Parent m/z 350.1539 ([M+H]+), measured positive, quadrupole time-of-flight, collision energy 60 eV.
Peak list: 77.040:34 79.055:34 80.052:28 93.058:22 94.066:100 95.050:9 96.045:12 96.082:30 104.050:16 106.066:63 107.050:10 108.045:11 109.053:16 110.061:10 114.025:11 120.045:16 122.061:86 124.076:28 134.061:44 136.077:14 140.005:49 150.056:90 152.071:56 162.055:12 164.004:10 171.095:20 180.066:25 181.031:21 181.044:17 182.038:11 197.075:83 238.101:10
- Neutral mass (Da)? 349.1460
- Assign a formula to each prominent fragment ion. 150.056 C8H8NO2+; 122.061 C7H8NO+; 94.066 C6H8N+
- Identify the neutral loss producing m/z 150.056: C9H16N2OS
- What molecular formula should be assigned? C17H23N3O3S
- Calculate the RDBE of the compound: 8
- What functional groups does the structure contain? amide; thiazole
- Structure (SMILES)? CC(C)(C)Cc1csc(NC(=O)c2coc(C3CCOCC3)n2)n1
- Which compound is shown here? N-[4-(2,2-dimethylpropyl)-1,3-thiazol-2-yl]-2-(oxan-4-yl)-1,3-oxazole-4-carboxamide
